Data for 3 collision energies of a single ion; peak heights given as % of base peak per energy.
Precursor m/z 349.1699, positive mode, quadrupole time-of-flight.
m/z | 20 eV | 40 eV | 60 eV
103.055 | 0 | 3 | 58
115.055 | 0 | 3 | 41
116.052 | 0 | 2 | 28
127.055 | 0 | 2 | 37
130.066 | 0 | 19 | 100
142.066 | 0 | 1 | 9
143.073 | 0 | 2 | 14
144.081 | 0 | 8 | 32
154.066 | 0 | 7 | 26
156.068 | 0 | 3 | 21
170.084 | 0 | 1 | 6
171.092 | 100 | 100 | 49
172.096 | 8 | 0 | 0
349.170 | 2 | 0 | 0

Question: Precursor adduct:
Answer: [M+H]+
Question: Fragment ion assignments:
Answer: 171.092 C11H11N2+; 156.068 C10H8N2+; 154.066 C11H8N+; 116.052 C5H10NS+
Question: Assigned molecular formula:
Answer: C17H24N4O2S
Question: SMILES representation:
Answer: Cn1cc(CN2CCC(NS(C)(=O)=O)CC2)c(-c2ccccc2)n1
Question: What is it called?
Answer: N-{1-[(1-methyl-3-phenyl-1H-pyrazol-4-yl)methyl]piperidin-4-yl}methanesulfonamide
